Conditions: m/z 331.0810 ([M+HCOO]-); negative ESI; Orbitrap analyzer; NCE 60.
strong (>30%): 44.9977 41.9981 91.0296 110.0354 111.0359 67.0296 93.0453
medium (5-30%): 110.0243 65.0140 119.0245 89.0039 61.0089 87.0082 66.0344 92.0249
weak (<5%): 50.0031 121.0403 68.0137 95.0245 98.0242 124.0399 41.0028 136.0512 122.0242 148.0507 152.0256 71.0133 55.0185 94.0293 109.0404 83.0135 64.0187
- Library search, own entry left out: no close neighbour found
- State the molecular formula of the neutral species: C9H11FN6O4
- Write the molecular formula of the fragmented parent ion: C10H12FN6O6-
- Label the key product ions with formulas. 119.0245 C6H3N2O-; 111.0359 C5H4FN2-; 110.0354 C4H4N3O-; 91.0296 C5H3N2-; 89.0039 C3H2FO2-; 67.0296 C3H3N2-; 65.0140 C3HN2-; 41.9981 CNO-
- Marker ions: 41.9981 = cyanate
- Elucidated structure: [N+](=[N-])=NC1(CO)OC(n2ccc(N)nc2=O)C(F)C1O
- Name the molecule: Azvudine
